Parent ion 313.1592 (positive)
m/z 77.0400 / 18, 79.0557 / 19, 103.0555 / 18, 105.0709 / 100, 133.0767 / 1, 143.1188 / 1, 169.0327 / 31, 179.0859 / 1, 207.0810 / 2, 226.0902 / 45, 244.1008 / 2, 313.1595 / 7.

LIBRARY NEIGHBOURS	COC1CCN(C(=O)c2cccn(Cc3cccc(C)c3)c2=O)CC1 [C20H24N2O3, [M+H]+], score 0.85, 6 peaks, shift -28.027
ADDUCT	[M+H]+
CANDIDATE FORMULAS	C15H24N2O3S (+3.7 ppm), C15H24F4S (-5.0 ppm), C12H22F2N2O5 (+7.2 ppm); 35 CHNOPSFCl formulas within 10 ppm
FORMULA	C15H24N2O3S
FRAGMENTS	226.0902 C11H16NO2S+, 169.0327 C8H9O2S+, 105.0709 C8H9+, 103.0555 C8H7+, 77.0400 C6H5+
SMILES	CCN(CC(=O)NC(C)C)S(=O)(=O)c1ccc(C)cc1C
NAME	2-(N-ethyl-2,4-dimethylbenzenesulfonamido)-N-(propan-2-yl)acetamide
INSTRUMENT	Bruker timsTOF Pro 2
COLLISION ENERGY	stepped 20/40/60 eV
